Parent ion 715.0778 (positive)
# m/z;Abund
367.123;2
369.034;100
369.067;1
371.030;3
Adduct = [2M+Na]+
Neutral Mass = 346.0444
Formula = C13H10ClF3N4O2
Rdbe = 9
Instrument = Bruker timsTOF Pro 2
Collision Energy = stepped 20/40/60 eV
Ccs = 247.8
